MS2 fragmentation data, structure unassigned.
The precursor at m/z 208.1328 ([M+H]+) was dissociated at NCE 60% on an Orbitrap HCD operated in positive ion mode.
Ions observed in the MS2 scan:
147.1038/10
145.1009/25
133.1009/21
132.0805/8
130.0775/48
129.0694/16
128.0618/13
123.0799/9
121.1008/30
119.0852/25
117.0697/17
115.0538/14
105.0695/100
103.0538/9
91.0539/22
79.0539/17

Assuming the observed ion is [M+H]+, M is 208.1328 - 1.0073 = 207.1255 Da.
Exam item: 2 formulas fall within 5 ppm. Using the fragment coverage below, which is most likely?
C12H17NO2 -2.0 ppm, 89%
C7H18ClN5 +2.2 ppm, 0%
Anyone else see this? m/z 105.0695 fits C8H9+ from C12H17NO2 but nothing from C7H18ClN5.
Given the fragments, C12H17NO2 is the most plausible formula (-2.0 ppm; RDBE 5).
Interpreting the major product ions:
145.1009 C11H13+, loss of CH5NO2
133.1009 C10H13+, loss of glycine (C2H5NO2)
130.0775 C10H10+, loss of C2H8NO2
121.1008 C9H13+, loss of C3H5NO2
119.0852 C9H11+, loss of C3H7NO2
105.0695 C8H9+, loss of C4H9NO2
91.0539 C7H7+, loss of C5H11NO2; benzyl/tropylium
Compound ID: 2-Amino-3-(2,4,6-trimethylphenyl)propanoic acid; molecular formula C12H17NO2; SMILES Cc1cc(C)c(CC(N)C(=O)O)c(C)c1
Natural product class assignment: Amino acids and Peptides / Small peptides
Reported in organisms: Mus musculus
